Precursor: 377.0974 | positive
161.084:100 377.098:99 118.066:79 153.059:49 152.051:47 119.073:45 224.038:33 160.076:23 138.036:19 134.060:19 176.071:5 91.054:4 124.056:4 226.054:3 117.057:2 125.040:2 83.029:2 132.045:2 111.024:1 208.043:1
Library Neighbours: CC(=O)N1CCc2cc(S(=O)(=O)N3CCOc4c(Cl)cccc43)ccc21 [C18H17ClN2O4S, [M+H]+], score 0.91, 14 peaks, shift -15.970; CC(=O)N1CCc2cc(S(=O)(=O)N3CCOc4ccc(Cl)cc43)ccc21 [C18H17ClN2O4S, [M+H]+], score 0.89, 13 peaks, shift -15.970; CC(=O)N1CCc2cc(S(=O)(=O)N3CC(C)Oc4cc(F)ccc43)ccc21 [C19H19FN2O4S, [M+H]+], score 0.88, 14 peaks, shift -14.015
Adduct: [M+H]+
Formula: C18H17FN2O4S
Fragments: 152.051 C8H7FNO+, 138.036 C7H5FNO+, 134.060 C8H8NO+, 119.073 C8H9N+, 118.066 C8H8N+
Smiles: CC(=O)N1CCc2cc(S(=O)(=O)N3CCOc4cccc(F)c43)ccc21
Name: 1-{5-[(5-fluoro-3,4-dihydro-2H-1,4-benzoxazin-4-yl)sulfonyl]-2,3-dihydro-1H-indol-1-yl}ethan-1-one
Instrument: Bruker timsTOF Pro 2
Collision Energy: 20/40/60 eV combined
Ccs: 191.4
